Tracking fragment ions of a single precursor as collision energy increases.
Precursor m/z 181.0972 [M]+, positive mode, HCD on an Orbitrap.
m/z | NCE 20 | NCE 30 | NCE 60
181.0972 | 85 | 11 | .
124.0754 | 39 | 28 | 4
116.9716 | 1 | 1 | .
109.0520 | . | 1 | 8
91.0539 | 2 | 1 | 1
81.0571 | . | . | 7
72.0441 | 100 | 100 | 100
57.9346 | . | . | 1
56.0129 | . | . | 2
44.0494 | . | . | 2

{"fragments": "72.0441 C3H6NO+", "formula": "C9H13N2O2+", "smiles": "CN(C)C(=O)Oc1ccc[n+](C)c1", "name": "pyridostigmine"}
